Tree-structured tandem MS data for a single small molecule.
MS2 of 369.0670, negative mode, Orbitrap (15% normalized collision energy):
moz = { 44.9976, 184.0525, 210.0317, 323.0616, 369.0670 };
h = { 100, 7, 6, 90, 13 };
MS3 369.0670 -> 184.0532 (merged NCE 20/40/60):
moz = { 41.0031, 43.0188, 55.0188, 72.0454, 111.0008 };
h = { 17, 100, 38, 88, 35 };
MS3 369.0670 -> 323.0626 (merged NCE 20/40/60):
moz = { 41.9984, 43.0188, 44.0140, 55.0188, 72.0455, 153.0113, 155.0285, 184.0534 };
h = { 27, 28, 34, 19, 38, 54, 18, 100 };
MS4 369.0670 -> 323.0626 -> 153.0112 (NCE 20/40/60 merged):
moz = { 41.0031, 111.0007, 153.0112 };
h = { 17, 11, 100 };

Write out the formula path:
C16H18ClN2O4S- -(C7H7NO3S)-> C9H11ClNO-
C16H18ClN2O4S- -(CH2O2)-> C15H16ClN2O2S- -(C7H10N2OS)-> C8H6ClO-
Ion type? [M+HCOO]-
Anyone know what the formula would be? C15H17ClN2O2S
Predicted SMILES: O=C(NCCC(O)c1cccc(Cl)c1)NCc1cccs1
